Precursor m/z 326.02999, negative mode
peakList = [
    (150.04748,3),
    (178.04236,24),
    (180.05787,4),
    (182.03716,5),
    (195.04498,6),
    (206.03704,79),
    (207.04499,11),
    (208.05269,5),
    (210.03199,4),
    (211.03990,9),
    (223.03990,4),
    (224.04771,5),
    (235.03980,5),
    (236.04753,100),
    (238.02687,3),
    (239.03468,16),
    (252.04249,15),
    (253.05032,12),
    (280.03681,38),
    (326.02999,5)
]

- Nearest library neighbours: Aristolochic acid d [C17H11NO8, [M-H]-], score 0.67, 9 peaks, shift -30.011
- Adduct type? [M-H]-
- Which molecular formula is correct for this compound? C16H9NO7
- Interpreted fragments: 280.03681 C16H8O5-, 252.04249 C15H8O4-, 239.03468 C14H7O4-, 236.04753 C15H8O3-, 206.03704 C14H6O2-
- Structural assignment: c1cc(O)cc2c1cc([N+](=O)[O-])c1c(C(=O)O)cc3c(c12)OCO3
- What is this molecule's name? Aristolochic acid C
- Associated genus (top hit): Aristolochia
- Which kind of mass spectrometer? Orbitrap ID-X, MSn scans merged into one pseudo-MS2
- Energy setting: merged NCE 15/20/40/60
